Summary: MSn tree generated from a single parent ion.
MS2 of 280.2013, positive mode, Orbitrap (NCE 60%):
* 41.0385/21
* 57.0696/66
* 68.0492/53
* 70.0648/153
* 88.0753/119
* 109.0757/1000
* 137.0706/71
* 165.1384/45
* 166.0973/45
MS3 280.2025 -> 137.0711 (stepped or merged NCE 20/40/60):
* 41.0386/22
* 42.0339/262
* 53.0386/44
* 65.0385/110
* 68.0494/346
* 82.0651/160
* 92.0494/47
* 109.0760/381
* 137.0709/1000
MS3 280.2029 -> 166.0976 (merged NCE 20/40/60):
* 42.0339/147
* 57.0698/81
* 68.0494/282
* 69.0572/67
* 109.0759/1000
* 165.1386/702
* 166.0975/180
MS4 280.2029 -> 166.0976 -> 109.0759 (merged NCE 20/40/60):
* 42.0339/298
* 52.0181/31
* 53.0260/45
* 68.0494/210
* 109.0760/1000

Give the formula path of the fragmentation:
C15H26N3O2+ -(C8H17NO)-> C7H9N2O+
C15H26N3O2+ -(C7H14O)-> C8H12N3O+ -(C2H3NO)-> C6H9N2+
1. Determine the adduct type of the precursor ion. [M+H]+
2. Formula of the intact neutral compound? C15H25N3O2
3. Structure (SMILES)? Cc1nn(CC(C)C)c(C)c1CC(=O)N1CC(C)(O)C1
